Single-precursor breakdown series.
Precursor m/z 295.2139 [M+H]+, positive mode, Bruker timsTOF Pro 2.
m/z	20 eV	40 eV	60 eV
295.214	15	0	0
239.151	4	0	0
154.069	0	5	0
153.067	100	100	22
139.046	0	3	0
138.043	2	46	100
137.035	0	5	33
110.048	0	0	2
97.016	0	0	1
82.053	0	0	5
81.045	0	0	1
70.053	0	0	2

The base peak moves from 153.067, C7H9N2O2+, at the lowest energy to 138.043, C6H6N2O2+, at the highest.
{"fragments": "153.067 C7H9N2O2+, 138.043 C6H6N2O2+, 137.035 C6H5N2O2+", "formula": "C15H26N4O2", "smiles": "COc1c(C(=O)N2CCN(C(C)(C)C)CC2)c(C)nn1C"}
